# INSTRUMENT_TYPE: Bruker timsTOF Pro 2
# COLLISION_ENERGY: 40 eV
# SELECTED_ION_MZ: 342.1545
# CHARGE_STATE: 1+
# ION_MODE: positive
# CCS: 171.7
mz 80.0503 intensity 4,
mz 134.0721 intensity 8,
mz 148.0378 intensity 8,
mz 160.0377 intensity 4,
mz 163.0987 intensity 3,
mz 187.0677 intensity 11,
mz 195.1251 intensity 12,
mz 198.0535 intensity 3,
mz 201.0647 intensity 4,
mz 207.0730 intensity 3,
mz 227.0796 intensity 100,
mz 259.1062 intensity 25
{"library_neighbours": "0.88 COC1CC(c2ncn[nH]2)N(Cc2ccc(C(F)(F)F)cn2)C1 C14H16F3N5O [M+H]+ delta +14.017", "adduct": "[M+H]+", "neutral_mass": "341.1463", "formula": "C15H18F3N5O", "fragments": "259.1062 C12H14F3N2O+, 227.0796 C11H10F3N2+, 195.1251 C9H15N4O+, 160.0377 C7H5F3N+, 148.0378 C6H5F3N+", "rdbe": "8", "groups": "methoxy, tertiary amine, pyridine, pyrrolidine, trifluoromethyl", "smiles": "COC1CC(c2nc(C)n[nH]2)N(Cc2ncccc2C(F)(F)F)C1", "name": "2-{[(2S,4R)-4-methoxy-2-(3-methyl-1H-1,2,4-triazol-5-yl)pyrrolidin-1-yl]methyl}-3-(trifluoromethyl)pyridine"}
